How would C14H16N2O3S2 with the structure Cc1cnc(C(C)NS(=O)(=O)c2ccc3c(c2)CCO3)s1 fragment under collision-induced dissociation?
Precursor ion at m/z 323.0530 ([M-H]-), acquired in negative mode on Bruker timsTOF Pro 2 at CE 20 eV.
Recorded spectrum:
S, above 30% of base peak: [98.0058,323.0508]
M, 5-30%: [277.0692,183.0121]
CCS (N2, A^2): 174.0
